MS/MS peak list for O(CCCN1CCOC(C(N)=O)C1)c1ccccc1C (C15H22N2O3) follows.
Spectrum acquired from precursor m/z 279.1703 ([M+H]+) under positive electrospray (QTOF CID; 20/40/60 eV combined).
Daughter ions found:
77.039 : 14 C6H5+ / 83.050 : 35 C5H7O+ / 91.055 : 14 C7H7+ / 93.071 : 7 C7H9+ / 116.108 : 57 C6H14NO+ / 121.066 : 68 C8H9O+ / 142.087 : 19 C7H12NO2+ / 159.114 : 100 C7H15N2O2+ / 171.114 : 11 C8H15N2O2+ / 279.171 : 23 C15H23N2O3+
CCS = 184.8
